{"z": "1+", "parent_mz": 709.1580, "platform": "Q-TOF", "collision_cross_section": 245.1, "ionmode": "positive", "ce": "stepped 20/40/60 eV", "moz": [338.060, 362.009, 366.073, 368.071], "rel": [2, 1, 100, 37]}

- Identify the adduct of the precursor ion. [2M+Na]+
- Monoisotopic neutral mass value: 343.0836
- Deduce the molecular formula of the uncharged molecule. C16H14ClN5O2
